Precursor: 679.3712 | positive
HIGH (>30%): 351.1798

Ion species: [2M+Na]+. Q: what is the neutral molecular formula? C18H24N4O2. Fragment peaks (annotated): 351.1798 C18H24N4NaO2+. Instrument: Bruker timsTOF Pro 2. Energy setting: stepped 20/40/60 eV. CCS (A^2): 260.9.
